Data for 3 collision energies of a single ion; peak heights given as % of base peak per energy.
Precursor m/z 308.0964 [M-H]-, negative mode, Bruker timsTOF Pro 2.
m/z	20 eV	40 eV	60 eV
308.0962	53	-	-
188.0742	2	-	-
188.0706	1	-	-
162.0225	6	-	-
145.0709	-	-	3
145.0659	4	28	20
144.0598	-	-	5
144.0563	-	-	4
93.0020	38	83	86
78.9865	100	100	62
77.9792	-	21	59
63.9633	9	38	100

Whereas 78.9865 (CH3O2S-) is the most intense fragment under gentle conditions, 63.9633 (O2S-) prevails under harsh ones.
formula	C15H19NO4S
smiles	Cc1cc2cc(C(=O)NC(C)CS(C)(=O)=O)oc2cc1C
